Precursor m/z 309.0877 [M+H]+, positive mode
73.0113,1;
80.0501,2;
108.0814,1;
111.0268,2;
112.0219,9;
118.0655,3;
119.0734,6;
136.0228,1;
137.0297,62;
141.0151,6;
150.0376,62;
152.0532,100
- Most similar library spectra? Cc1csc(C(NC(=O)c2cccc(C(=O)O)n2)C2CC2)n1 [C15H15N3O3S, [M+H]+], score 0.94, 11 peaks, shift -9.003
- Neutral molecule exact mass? 308.0795
- Formulas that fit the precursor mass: C18H8N6 (-2.0 ppm), C15H14F2N2OS (+3.0 ppm), C15H17O5P (-3.0 ppm), C11H21N2O2PS2 (+7.2 ppm), C7H13ClF4N6O (+9.3 ppm); 63 CHNOPSFCl formulas within 10 ppm
- Predicted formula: C15H14F2N2OS
- Main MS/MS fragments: 152.0532 C8H10NS+, 150.0376 C8H8NS+, 137.0297 C7H7NS+
- Record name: N-[cyclopropyl(4-methyl-1,3-thiazol-2-yl)methyl]-2,3-difluorobenzamide
- Resolved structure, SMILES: Cc1csc(C(NC(=O)c2cccc(F)c2F)C2CC2)n1
- MS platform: Bruker timsTOF Pro 2
- Energy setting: 40 eV
- Collision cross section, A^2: 167.2
